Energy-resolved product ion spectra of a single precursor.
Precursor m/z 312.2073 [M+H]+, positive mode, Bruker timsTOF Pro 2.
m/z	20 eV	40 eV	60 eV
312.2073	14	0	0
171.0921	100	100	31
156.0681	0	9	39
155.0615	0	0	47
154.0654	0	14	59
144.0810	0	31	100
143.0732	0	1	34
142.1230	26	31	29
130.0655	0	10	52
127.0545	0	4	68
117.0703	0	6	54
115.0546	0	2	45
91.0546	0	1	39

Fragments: 171.0921 C11H11N2+, 156.0681 C10H8N2+, 155.0615 C10H7N2+, 154.0654 C11H8N+, 142.1230 C8H16NO+, 91.0546 C7H7+
Formula: C19H25N3O
Smiles: c1cc(C)cc(-c2[nH]ncc2CN2CCC3(CCCOC3)C2)c1
